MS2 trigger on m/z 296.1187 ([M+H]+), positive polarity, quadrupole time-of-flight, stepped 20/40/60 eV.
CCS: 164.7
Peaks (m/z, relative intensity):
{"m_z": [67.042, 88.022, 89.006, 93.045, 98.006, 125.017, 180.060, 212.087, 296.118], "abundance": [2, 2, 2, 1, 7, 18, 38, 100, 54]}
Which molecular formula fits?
C12H17N5O2S
Output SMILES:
CCc1nsc(N2CC(OC)CC2c2nnc(C)o2)n1
